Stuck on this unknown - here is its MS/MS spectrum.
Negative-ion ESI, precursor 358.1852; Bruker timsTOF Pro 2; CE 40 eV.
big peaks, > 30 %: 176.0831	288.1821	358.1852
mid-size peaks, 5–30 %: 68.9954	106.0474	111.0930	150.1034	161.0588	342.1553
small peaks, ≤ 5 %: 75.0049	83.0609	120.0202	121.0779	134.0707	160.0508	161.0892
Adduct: [M-H]-
Formula: C16H24F3N5O
Groups: tertiary amine, urea, piperazine, pyrimidine, trifluoromethyl
Smiles: CC(N1CCN(C(=O)Nc2cnc(C(C)(C)C)nc2)CC1)C(F)(F)F
